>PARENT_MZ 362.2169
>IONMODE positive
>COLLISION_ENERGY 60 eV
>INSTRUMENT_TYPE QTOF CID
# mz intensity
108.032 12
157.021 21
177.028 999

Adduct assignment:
[M+H]+
Empirical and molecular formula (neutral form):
C16H26F3N5O
Structure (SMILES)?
CCN1CCN(CC(C)CNC(=O)c2cnn(CC(F)(F)F)c2)CC1
